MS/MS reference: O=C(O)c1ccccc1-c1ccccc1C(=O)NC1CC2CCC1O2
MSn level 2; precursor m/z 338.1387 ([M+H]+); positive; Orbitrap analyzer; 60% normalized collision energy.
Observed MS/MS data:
{"Mz": [67.054,68.049,79.054,95.049,97.065,152.062,153.070,181.065], "rel": [6,5,41,6,3,12,53,100], "annotation": ["C5H7+","C4H6N+","C6H7+","C6H7O+","C6H9O+","C12H8+","C12H9+","C13H9O+"]}
